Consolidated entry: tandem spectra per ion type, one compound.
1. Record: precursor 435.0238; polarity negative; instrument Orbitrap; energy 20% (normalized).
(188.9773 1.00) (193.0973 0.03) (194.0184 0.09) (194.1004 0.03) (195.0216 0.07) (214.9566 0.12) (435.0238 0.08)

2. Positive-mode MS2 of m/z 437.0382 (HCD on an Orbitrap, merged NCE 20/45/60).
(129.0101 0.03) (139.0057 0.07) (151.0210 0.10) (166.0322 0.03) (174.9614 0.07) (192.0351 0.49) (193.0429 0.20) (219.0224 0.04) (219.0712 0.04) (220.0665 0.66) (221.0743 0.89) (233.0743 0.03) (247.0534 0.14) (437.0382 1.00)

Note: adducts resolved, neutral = 436.0311 from 435.0238 as [M-H]-; 436.0309 from 437.0382 as [M+H]+.
- Give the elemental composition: C19H17ClN2O4S2
- Which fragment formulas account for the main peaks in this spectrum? from the [M+H]+ precursor, 247.0534 C12H11N2O2S+; 221.0743 C11H13N2OS+; 220.0665 C11H12N2OS+; 193.0429 C9H9N2OS+; 192.0351 C9H8N2OS+
- Best-matching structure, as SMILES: CCOc1ccc(-c2csc(NC(=O)CS(=O)(=O)c3ccc(Cl)cc3)n2)cc1
